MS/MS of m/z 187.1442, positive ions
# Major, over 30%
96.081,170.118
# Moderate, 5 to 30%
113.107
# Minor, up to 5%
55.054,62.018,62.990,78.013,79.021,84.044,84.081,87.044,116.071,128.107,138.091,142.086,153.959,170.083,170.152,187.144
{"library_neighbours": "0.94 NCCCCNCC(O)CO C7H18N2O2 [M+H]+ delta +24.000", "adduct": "[M+H]+", "neutral_mass": "186.1368", "formula": "C9H18N2O2", "fragments": "170.118 C9H16NO2+, 113.107 C6H13N2+, 96.081 C6H10N+, 87.044 C4H7O2+", "smiles": "COC(=O)CCN1CCCC(N)C1", "instrument": "Orbitrap ID-X", "collision_energy": "30% (normalized)"}
